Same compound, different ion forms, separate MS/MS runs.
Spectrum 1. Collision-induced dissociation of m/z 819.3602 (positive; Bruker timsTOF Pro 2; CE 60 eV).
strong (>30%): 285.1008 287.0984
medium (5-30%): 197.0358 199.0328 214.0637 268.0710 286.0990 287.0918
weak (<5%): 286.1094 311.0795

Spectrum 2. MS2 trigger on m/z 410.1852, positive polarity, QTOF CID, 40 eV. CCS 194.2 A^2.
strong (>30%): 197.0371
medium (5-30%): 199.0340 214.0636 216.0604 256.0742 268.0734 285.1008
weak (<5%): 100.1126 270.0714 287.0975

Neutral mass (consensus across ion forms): 409.1765 from 819.3602 as [2M+H]+, 409.1779 from 410.1852 as [M+H]+
Formula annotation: C20H28ClN3O4. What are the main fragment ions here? from the [M+H]+ precursor, 285.1008 C13H18ClN2O3+; 268.0734 C13H15ClNO3+; 256.0742 C12H15ClNO3+; 214.0636 C10H13ClNO2+; 197.0371 C10H10ClO2+. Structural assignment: O=C(CCNC(=O)NC1CCCCC1)NCCc1cc(Cl)c2c(c1)OCCO2.
